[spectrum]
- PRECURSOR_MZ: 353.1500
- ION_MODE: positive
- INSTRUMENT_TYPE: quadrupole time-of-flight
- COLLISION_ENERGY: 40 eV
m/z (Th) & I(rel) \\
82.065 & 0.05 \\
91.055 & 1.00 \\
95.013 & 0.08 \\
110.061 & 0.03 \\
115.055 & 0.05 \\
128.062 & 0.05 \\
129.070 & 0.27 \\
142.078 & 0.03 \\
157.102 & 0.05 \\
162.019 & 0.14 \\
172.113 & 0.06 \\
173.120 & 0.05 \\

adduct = [M+H]+
formula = C20H20N2O4
smiles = O=C(c1cc(-c2ccco2)on1)N1CCCC(CO)(c2ccccc2)C1
